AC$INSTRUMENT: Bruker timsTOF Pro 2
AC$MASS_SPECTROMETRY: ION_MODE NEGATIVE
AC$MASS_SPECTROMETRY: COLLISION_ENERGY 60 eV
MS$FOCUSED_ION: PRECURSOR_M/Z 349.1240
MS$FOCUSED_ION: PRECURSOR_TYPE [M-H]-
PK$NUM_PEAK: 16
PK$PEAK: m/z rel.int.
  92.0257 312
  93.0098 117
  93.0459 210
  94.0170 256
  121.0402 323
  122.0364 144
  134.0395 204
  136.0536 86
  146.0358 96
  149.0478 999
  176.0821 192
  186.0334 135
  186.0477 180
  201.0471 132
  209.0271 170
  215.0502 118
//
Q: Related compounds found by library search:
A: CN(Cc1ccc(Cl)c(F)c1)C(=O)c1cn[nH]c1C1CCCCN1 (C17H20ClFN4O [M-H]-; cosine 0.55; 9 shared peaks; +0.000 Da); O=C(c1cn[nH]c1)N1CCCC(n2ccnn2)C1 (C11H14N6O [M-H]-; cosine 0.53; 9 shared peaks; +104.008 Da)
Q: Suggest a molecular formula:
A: C17H20ClFN4O
Q: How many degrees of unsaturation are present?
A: 9
Q: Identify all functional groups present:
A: amide; secondary amine; benzene ring; piperidine; pyrazole; aryl fluoride; aryl chloride
Q: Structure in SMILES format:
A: CN(Cc1ccc(F)cc1Cl)C(=O)c1cn[nH]c1C1CCCCN1
Q: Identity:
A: N-[(2-chloro-4-fluorophenyl)methyl]-N-methyl-5-(piperidin-2-yl)-1H-pyrazole-4-carboxamide
